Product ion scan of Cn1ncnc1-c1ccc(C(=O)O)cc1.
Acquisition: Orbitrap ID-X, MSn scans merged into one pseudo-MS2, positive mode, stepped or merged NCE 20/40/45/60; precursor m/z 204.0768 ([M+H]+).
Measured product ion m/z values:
51.023:5 57.044:16 63.023:5 65.038:15 77.038:3[C6H5+] 89.038:7[C7H5+] 90.046:4 91.042:3 91.054:12 92.049:7 95.049:7[C6H7O+] 104.049:12 117.057:12 118.052:4 158.071:2[C9H8N3+] 160.087:18[C9H10N3+] 204.077:100[C10H10N3O2+]
